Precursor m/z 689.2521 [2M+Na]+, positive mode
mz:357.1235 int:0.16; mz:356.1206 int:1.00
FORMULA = C17H20FN3OS
PRECURSOR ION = C34H40F2N6NaO2S2+
INSTRUMENT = Bruker timsTOF Pro 2
COLLISION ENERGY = 20 eV
CCS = 243.0
